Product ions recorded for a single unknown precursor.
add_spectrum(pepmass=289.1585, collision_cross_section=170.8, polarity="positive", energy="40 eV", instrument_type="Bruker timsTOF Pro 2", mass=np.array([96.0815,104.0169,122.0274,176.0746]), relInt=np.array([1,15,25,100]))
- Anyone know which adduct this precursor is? [M+H]+
- Neutral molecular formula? C13H24N2O3S
- Suggested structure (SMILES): CC1CCS(=O)(=O)CCN1CC(=O)NCC1CCC1
- Library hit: N-(cyclobutylmethyl)-2-(5-methyl-1,1-dioxo-1lambda6,4-thiazepan-4-yl)acetamide
